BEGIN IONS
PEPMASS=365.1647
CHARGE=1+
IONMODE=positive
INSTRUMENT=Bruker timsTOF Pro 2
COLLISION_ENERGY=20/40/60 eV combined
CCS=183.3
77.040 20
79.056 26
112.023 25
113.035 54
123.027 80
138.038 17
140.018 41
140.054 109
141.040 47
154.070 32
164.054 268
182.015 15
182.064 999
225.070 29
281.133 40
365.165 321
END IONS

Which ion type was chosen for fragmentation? [M+H]+. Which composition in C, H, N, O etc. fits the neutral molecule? C17H24N4O3S. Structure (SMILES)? COC1CC(c2nnc(C)o2)N(C(=O)c2sc(C)nc2CC(C)C)C1.
